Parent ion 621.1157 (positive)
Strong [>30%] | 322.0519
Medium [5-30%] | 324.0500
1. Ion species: [2M+Na]+
2. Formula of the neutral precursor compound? C13H14FNO4S
3. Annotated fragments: 322.0519 C13H14FNNaO4S+
4. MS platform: Bruker timsTOF Pro 2
5. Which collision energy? 40 eV
6. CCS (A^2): 223.1
